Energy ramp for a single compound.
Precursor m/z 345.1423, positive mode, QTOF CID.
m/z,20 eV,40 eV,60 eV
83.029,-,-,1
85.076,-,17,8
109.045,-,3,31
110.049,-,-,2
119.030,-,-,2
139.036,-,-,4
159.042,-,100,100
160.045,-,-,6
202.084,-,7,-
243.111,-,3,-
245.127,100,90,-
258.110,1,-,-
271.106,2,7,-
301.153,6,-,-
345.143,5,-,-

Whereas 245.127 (C12H16F3N2+) is the most intense fragment under gentle conditions, 159.042 (C8H6F3+) prevails under harsh ones.
PRECURSOR_TYPE:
[M+H]+
Main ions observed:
245.127 C12H16F3N2+; 159.042 C8H6F3+; 109.045 C7H6F+; 85.076 C4H9N2+
Molecular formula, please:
C16H19F3N2O3
SMILES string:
CC(C(=O)O)C(=O)N1CCN(Cc2ccc(C(F)(F)F)cc2)CC1
